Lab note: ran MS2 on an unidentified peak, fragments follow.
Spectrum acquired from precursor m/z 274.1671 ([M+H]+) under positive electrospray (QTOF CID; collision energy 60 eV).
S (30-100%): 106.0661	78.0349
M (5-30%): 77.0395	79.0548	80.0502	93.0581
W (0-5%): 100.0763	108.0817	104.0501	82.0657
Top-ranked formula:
C14H19N5O
Q: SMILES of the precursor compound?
CC(c1cccnc1)N1CCOC(Cn2ccnn2)C1
